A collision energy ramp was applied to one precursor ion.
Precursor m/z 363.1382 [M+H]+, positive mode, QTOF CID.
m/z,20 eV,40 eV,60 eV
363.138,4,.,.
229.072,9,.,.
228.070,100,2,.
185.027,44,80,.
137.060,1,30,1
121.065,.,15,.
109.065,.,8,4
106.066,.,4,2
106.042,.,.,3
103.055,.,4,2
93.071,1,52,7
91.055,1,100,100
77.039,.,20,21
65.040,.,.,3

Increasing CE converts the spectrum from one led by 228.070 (C10H14NO3S+) to one led by 91.055 (C7H7+).
Can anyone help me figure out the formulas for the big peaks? 228.070 C10H14NO3S+; 185.027 C8H9O3S+; 121.065 C8H9O+; 93.071 C7H9+; 91.055 C7H7+; 77.039 C6H5+. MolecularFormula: C18H22N2O4S. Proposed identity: 2-(N-methyl-2-methoxy-5-methylbenzenesulfonamido)-N-(4-methylphenyl)acetamide. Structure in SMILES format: COc1ccc(C)cc1S(=O)(=O)N(C)CC(=O)Nc1ccc(C)cc1.
